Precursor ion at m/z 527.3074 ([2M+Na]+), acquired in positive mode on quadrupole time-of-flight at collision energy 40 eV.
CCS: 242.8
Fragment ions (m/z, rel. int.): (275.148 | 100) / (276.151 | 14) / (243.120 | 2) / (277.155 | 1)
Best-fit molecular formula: C12H20N4O2
Formula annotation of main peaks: 275.148 C12H20N4NaO2+
